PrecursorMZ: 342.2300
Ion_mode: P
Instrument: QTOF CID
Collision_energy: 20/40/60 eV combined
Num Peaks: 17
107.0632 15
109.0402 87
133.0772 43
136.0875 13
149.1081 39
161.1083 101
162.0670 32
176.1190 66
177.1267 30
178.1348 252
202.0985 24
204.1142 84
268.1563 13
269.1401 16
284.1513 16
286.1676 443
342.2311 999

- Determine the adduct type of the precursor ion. [M+H]+
- Anyone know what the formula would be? C19H27N5O
- MS2 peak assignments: 286.1676 C15H20N5O+; 178.1348 C10H16N3+; 161.1083 C10H13N2+
- What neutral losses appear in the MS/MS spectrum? C4H8 (butene) to 286.1676
- Assigned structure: Cc1cc(C(=O)NCc2ccnc(N3CCCC3)c2)nn1C(C)(C)C
